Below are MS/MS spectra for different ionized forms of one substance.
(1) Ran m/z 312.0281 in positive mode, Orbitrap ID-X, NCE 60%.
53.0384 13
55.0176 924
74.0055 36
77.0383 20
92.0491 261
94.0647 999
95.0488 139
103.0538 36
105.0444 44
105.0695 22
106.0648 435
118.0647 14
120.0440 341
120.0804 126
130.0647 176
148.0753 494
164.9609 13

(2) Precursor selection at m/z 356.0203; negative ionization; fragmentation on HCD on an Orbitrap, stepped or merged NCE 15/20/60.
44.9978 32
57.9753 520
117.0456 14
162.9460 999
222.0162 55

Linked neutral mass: 311.0208 from 312.0281 as [M+H]+, 311.0221 from 356.0203 as [M+HCOO]-
Identify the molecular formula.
C12H13N3OS3
Which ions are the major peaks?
from the [M+H]+ precursor, 148.0753 C9H10NO+, 120.0440 C7H6NO+, 106.0648 C7H8N+, 94.0647 C6H8N+, 55.0176 C3H3O+
Annotated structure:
CSc1nsc(SCCC(=O)Nc2ccccc2)n1
Identity:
3-{[3-(methylsulfanyl)-1,2,4-thiadiazol-5-yl]sulfanyl}-N-phenylpropanamide
